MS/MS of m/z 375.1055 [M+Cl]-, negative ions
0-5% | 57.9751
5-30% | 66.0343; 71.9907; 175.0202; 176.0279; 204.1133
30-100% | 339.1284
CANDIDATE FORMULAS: C10H22ClFN8S (+0.1 ppm), C18H20N4OS (+0.9 ppm), C23H17FN2 (-4.3 ppm); 29 CHNOPSFCl formulas within 5 ppm
FORMULA: C18H20N4OS
FRAGMENTS: 339.1284 C18H19N4OS-; 66.0343 C4H4N-
RDBE: 11
SMILES: CC(C)CC(C(=O)Nc1nc(-c2cccnc2)cs1)n1cccc1
INSTRUMENT: Orbitrap ID-X
COLLISION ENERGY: merged NCE 15/20/60
